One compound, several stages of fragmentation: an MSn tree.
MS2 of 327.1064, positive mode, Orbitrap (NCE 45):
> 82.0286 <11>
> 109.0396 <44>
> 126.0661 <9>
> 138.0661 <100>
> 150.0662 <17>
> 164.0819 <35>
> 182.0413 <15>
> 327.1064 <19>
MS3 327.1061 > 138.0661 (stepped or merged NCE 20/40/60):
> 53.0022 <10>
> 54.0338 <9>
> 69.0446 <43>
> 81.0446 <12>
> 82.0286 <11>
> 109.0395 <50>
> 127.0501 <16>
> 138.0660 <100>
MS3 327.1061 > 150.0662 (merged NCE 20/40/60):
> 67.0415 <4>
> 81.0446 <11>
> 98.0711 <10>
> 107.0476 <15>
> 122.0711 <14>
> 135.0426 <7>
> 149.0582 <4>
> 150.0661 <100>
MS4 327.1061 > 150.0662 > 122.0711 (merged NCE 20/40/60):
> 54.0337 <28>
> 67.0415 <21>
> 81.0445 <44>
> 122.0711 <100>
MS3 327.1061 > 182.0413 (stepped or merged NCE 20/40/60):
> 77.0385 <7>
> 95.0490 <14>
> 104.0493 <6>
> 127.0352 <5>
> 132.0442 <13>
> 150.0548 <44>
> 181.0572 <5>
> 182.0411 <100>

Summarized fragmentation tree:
C14H14F3N4O2+ -(C8H6F3NO)-> C6H8N3O+
C14H14F3N4O2+ -(C7H6F3NO)-> C7H8N3O+ -(CO)-> C6H8N3+
C14H14F3N4O2+ -(C5H8FN3O)-> C9H6F2NO+
Selected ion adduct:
[M+H]+
Give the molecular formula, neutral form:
C14H13F3N4O2
Give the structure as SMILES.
COc1ccnc(N2CC(Oc3ccnc(C(F)(F)F)c3)C2)n1
